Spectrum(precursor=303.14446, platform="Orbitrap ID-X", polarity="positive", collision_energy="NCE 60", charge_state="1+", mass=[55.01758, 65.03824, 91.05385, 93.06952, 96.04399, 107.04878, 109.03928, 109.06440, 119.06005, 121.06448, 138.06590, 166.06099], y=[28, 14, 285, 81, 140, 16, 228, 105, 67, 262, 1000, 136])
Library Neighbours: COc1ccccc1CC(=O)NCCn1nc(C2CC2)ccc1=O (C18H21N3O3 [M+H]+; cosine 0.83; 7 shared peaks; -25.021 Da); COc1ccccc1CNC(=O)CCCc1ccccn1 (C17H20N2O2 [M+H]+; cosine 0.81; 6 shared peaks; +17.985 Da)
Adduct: [M+H]+
Neutral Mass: 302.1379
Formula: C15H18N4O3
Smiles: COc1ccccc1CNC(=O)Cn1c(N)nc(C)cc1=O
Name: 2-(2-AMINO-4-METHYL-6-OXO-1,6-DIHYDROPYRIMIDIN-1-YL)-N-[(2-METHOXYPHENYL)METHYL]ACETAMIDE
